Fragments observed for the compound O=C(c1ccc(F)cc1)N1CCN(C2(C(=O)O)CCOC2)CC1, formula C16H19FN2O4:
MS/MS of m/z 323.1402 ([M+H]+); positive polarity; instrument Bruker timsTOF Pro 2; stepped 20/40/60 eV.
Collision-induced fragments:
HIGH (30-100%):
95.029 [C6H4F+] 123.025 [C7H4FO+] 323.140 [C16H20FN2O4+]
MID (5-30%):
75.023 [C6H3+] 155.118 [C8H15N2O+] 277.135 [C15H18FN2O2+]
LOW (0-5%):
74.016 [C6H2+] 84.069 [C4H8N2+] 166.067 [C9H9FNO+] 192.082 [C11H11FNO+]
